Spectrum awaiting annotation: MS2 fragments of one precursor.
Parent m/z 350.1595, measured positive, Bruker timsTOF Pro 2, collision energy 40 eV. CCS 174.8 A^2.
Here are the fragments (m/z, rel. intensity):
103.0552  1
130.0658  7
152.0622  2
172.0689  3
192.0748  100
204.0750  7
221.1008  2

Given [M+H]+, one obtains M = 350.1595 - 1.0073 = 349.1522 Da.
Elemental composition C17H18F3N5 (+2.3 ppm, RDBE 10), picked from 54 formulas within 10 ppm.
Main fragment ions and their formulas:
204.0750 C8H9F3N3+, loss of C9H10N2
192.0748 C7H9F3N3+, loss of C10H10N2
130.0658 C9H8N+, loss of C8H11F3N4
Fragment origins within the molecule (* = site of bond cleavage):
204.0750 *Cc1nnc2n1CC(C(F)(F)F)CC2
192.0748 *c1nnc2n1CC(C(F)(F)F)CC2
130.0658 *C(C)c1ccc(C#N)cc1
This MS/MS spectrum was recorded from C(NC(C)c1ccc(C#N)cc1)c1nnc2n1CC(C(F)(F)F)CC2, which has the formula C17H18F3N5.
